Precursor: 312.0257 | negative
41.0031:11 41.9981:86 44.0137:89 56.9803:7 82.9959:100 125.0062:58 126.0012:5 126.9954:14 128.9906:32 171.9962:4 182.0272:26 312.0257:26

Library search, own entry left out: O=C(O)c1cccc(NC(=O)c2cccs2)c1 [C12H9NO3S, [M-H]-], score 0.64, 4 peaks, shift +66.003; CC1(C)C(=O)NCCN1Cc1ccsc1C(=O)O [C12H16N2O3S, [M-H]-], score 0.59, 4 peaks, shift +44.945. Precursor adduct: [M-H]-. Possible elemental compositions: C10H11F4N3S2 (-0.2 ppm), C9H8ClN7O4 (+1.1 ppm), C14H13ClFNO2S (-3.1 ppm), C12H12ClF4NS (+4.7 ppm); 35 CHNOPSFCl formulas within 5 ppm. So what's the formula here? C14H13ClFNO2S. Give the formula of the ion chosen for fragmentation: C14H12ClFNO2S-. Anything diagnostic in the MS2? 41.9981 = cyanate. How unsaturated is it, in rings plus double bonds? 8. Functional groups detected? amide; alcohol; benzene ring; thiophene; aryl fluoride; aryl chloride. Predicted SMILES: O=C(NCCC(O)c1cccs1)c1c(F)cccc1Cl. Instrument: Orbitrap ID-X, MSn scans merged into one pseudo-MS2. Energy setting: merged NCE 15/20/40/60.
